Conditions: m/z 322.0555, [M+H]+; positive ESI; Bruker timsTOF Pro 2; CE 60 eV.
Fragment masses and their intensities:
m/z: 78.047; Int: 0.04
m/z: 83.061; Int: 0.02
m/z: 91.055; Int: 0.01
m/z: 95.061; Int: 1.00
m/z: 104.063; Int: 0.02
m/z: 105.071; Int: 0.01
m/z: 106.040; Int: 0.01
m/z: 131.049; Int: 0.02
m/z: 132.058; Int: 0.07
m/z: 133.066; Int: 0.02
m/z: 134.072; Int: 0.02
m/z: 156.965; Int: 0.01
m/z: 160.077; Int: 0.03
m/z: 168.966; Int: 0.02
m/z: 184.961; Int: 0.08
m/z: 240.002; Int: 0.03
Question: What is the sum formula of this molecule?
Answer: C14H16BrN3O
Question: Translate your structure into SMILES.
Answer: Cn1ccnc1CN1CCOc2ccc(Br)cc2C1
